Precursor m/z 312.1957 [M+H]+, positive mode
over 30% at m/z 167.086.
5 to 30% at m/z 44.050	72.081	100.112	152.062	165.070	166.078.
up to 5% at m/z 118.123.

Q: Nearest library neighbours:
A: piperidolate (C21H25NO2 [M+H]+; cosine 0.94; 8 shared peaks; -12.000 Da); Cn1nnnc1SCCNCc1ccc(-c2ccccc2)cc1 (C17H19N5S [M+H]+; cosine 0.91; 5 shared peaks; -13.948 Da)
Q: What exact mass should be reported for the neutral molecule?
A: 311.1885
Q: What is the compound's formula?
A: C20H25NO2
Q: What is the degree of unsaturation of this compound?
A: 9
Q: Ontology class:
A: Benzene and substituted derivatives / Diphenylmethanes
Q: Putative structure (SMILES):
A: CCN(CC)CCOC(=O)C(c1ccccc1)c1ccccc1
Q: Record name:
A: adiphenine
Q: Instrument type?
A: Orbitrap ID-X
Q: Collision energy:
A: NCE 60%
